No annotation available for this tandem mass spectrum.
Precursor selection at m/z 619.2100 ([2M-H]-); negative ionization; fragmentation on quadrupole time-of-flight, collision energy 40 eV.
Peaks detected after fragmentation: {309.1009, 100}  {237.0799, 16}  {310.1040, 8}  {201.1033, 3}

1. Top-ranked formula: C15H19ClN2O3
2. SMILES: Clc1cccc(C(=O)N2CCCN(CCC(=O)O)CC2)c1
3. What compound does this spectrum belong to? 3-[4-(3-chlorobenzoyl)-1,4-diazepan-1-yl]propanoic acid
